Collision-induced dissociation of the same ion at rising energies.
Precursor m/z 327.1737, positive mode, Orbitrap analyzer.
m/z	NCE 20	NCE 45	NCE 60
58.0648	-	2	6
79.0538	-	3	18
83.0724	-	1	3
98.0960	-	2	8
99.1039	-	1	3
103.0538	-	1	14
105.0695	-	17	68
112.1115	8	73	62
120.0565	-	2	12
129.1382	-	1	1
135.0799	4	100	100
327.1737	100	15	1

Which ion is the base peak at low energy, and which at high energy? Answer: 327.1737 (C16H27N2O3S+) and 135.0799 (C9H11O+), respectively.
Adduct: [M+H]+
Formula: C16H26N2O3S
Smiles: COc1ccc(CCS(=O)(=O)NCC2CCN(C)CC2)cc1
